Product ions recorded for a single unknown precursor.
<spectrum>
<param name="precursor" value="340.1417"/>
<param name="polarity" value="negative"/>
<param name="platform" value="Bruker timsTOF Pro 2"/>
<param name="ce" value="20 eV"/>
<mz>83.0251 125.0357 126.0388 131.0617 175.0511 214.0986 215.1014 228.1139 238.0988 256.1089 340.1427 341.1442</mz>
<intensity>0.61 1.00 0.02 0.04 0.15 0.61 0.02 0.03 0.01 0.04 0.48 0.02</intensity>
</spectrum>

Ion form [M-H]-; neutral M computed as 340.1417 + 1.0073 = 341.1490.
The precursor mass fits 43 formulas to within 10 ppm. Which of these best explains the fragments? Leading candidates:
C17H19N5O3 +0.5 ppm, 99%
C12H20ClN9O +3.1 ppm, 99%
C11H20N9O2P +3.6 ppm, 99%
C15H18F3N5O +7.7 ppm, 98%
C12H25F2N5S2 -8.7 ppm, 98%
Fragment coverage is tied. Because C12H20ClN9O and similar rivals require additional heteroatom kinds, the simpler C17H19N5O3 is chosen (+0.5 ppm; RDBE 11).
Subformula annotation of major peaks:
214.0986 C12H12N3O-, loss of C5H6N2O2
175.0511 C9H7N2O2-, loss of C8H11N3O
131.0617 C8H7N2-, loss of C9H11N3O3
125.0357 C5H5N2O2-, loss of C12H13N3O
83.0251 C3H3N2O-, loss of C14H15N3O2
The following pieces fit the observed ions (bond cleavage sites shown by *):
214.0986 *C(C)CN(*)C(=O)c1cc(C)cc2c[nH]nc12
131.0617 *c1cc(C)cc2c[nH]nc12
125.0357 *CC(O*)c1nnc(C)o1
83.0251 *c1nnc(C)o1
Answer: 5-methyl-7-[(2R,6R)-2-methyl-6-(5-methyl-1,3,4-oxadiazol-2-yl)morpholine-4-carbonyl]-2H-indazole; C17H19N5O3; o1c(C)nnc1C1CN(C(=O)c2cc(C)cc3c[nH]nc23)CC(C)O1
